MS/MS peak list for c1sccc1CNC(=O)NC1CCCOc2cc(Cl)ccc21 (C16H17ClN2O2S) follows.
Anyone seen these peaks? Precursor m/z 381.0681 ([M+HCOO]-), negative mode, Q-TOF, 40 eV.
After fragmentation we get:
112.021   33 = C5H6NS-
126.994   23 = C6H4ClO-
126.997   8
138.002   26 = C6H4NOS-
139.001   7
139.004   13
154.006   100 = C7H5ClNO-
196.053   28 = C10H11ClNO-
Ion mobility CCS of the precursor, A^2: 190.6
